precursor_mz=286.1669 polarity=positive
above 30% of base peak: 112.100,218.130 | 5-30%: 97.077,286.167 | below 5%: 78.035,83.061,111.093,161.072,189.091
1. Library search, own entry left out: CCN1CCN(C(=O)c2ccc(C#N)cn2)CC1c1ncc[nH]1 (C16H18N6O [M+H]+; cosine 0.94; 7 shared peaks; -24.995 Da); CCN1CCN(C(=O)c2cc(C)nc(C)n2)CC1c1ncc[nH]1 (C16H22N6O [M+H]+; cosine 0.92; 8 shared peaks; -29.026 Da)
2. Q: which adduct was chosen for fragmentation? [M+H]+
3. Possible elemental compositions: C12H20FN5O2 (-1.7 ppm), C15H19N5O (+2.3 ppm), C10H19F4N5 (+6.9 ppm); 14 CHNOPSFCl formulas within 10 ppm
4. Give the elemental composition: C15H19N5O
5. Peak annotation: 218.130 C12H16N3O+; 189.091 C10H11N3O+; 112.100 C6H12N2+; 97.077 C5H9N2+
6. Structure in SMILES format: c1ccc(C(=O)N2CCN(CC)C(c3ncc[nH]3)C2)nc1
7. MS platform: Bruker timsTOF Pro 2
8. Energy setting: stepped 20/40/60 eV
9. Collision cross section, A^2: 163.0
